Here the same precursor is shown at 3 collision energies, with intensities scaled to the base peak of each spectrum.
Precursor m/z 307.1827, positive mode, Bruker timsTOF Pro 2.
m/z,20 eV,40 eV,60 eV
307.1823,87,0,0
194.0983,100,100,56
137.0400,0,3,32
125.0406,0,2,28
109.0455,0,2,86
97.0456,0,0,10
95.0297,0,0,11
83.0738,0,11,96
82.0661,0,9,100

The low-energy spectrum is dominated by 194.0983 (C11H13FNO+), the high-energy spectrum by 82.0661 (C5H8N+).
{"adduct": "[M+H]+", "fragments": "194.0983 C11H13FNO+; 137.0400 C8H6FO+; 125.0406 C7H6FO+; 109.0455 C7H6F+; 97.0456 C6H6F+; 95.0297 C6H4F+; 83.0738 C5H9N+; 82.0661 C5H8N+", "formula": "C17H23FN2O2", "smiles": "O=C(CN1CCC(Oc2cccc(F)c2)C1)N1CCCCC1", "name": "2-[3-(3-fluorophenoxy)pyrrolidin-1-yl]-1-(piperidin-1-yl)ethan-1-one"}
